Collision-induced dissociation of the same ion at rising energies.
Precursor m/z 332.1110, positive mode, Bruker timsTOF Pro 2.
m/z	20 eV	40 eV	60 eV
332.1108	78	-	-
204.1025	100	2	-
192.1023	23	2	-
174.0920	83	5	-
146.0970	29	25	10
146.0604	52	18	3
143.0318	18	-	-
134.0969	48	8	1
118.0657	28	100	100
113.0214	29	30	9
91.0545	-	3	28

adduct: [M+H]+
fragments: 204.1025 C12H14NO2+; 192.1023 C11H14NO2+; 146.0970 C10H12N+; 146.0604 C9H8NO+; 143.0318 C4H6F3O2+; 134.0969 C9H12N+; 113.0214 C3H4F3O+; 91.0545 C7H7+
formula: C15H16F3NO4
smiles: O=C(COCC(F)(F)F)OCC(=O)N1CCCc2ccccc21
name: 2-oxo-2-(1,2,3,4-tetrahydroquinolin-1-yl)ethyl 2-(2,2,2-trifluoroethoxy)acetate
